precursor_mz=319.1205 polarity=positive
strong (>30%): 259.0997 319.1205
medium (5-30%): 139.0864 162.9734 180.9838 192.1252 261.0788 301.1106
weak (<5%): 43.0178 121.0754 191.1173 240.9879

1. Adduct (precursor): [M+H]+
2. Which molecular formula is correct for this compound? C17H19ClN2O2
3. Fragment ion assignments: 301.1106 C17H18ClN2O+; 261.0788 C14H14ClN2O+; 259.0997 C15H16ClN2+; 192.1252 C11H16N2O+; 139.0864 C7H11N2O+; 121.0754 C7H9N2+
4. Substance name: 1-[4-(4-chlorophenyl)-6-hydroxy-3,6-dimethyl-4,5,6,7-tetrahydro-2H-indazol-5-yl]ethanone
5. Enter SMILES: CC(=O)C1C(c2ccc(Cl)cc2)c2c(n[nH]c2C)CC1(C)O
6. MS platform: Orbitrap ID-X
7. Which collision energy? NCE 20
